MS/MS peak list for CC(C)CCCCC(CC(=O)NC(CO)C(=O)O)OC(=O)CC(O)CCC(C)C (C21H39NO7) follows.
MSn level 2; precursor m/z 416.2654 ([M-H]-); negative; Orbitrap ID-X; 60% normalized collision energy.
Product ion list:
(41.998,5);(59.014,100);(60.993,5);(72.009,3);(74.024,54);(82.030,8);(84.045,4);(104.035,16);(151.113,18);(159.103,9);(167.144,10);(180.139,5);(182.155,18);(194.155,31);(208.134,11);(226.144,8)
